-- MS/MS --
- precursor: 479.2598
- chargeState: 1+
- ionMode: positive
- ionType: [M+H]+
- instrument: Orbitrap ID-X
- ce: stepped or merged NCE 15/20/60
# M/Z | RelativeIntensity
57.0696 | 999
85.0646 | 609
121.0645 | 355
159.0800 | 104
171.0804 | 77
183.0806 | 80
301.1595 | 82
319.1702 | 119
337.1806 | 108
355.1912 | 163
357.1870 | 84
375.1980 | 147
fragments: 357.1870 C19H27F2O4+, 337.1806 C19H26FO4+, 319.1702 C19H24FO3+, 301.1595 C19H22FO2+, 159.0800 C11H11O+, 121.0645 C8H9O+, 85.0646 C5H9O+, 57.0696 C4H9+
formula: C27H36F2O5
name: diflucortolone valerate
smiles: CCCCC(=O)OCC(=O)C1C(C)CC2C3CC(F)C4=CC(=O)C=CC4(C)C3(F)C(O)CC21C
